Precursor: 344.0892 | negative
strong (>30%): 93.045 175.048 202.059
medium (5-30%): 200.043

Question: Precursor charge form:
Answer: [M+Cl]-
Question: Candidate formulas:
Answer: C14H14F3N5 (-1.1 ppm), C9H20FN7S2 (-2.5 ppm), C19H19NOS (+3.4 ppm); 15 CHNOPSFCl formulas within 5 ppm
Question: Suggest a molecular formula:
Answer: C14H14F3N5
Question: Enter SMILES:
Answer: Cc1nc(NC2CN(c3ccccn3)C2)cc(C(F)(F)F)n1
Question: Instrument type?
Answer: Orbitrap ID-X
Question: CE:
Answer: NCE 60
